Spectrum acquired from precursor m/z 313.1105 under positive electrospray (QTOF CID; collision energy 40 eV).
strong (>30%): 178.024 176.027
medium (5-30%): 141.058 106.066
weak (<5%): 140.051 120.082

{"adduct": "[M+H]+", "formula": "C18H17ClN2O", "smiles": "OCCc1ccc(NCc2cc(Cl)cc3cccnc23)cc1"}
